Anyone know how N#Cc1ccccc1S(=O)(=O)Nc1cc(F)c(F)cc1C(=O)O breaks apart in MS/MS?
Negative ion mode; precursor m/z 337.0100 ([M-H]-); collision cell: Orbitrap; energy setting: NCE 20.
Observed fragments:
202.0476 19
229.0584 37
266.0095 9 C12H6F2NO2S-
293.0205 34 C13H7F2N2O2S-
337.0102 100 C14H7F2N2O4S-
